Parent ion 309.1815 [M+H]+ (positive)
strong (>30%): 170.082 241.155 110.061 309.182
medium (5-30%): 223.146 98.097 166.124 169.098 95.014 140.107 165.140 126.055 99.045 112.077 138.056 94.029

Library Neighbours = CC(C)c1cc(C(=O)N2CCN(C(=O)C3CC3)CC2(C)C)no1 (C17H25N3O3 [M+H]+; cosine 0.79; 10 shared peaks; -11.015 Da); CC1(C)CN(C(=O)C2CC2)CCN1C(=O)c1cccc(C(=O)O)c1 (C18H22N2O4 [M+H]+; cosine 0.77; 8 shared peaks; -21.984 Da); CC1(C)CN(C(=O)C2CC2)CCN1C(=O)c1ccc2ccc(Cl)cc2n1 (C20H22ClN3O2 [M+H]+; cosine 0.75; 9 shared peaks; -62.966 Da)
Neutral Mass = 308.1736
Candidate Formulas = C16H30ClFS (+0.5 ppm), C16H24N2O4 (+2.0 ppm), C14H29O5P (-3.4 ppm), C14H29FN2S2 (-4.5 ppm), C14H23F3N2O2 (+9.9 ppm); 23 CHNOPSFCl formulas within 10 ppm
Formula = C16H24N2O4
Fragments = 241.155 C12H21N2O3+, 223.146 C12H19N2O2+, 170.082 C8H12NO3+, 169.098 C8H13N2O2+, 166.124 C10H16NO+, 110.061 C6H8NO+, 98.097 C6H12N+, 95.014 C5H3O2+
Smiles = CC1(C)CN(C(=O)C2CC2)CCN1C(=O)C1CC1C(=O)OC
Instrument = Bruker timsTOF Pro 2
Collision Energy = stepped 20/40/60 eV
Ccs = 254.4
